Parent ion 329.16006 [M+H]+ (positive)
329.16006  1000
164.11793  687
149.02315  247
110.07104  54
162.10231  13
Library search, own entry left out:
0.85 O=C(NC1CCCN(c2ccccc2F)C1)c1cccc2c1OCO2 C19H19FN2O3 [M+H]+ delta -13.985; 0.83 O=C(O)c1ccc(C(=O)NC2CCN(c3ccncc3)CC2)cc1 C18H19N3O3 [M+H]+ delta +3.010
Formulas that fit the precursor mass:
C14H24ClF3N2O (-0.4 ppm), C16H24O7 (+1.8 ppm), C17H20N4O3 (-2.3 ppm); 23 CHNOPSFCl formulas within 5 ppm
Formula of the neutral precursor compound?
C17H20N4O3
Key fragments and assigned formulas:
164.11793 C9H14N3+; 149.02315 C8H5O3+; 110.07104 C5H8N3+
Precursor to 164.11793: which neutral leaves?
C8H7NO3
What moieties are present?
amide; benzene ring; piperidine; pyrazole
Structure, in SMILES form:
Cc1cc(N2CCC(NC(=O)c3ccc4c(c3)OCO4)CC2)n[nH]1
Instrument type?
Orbitrap ID-X
Collision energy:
NCE 20%
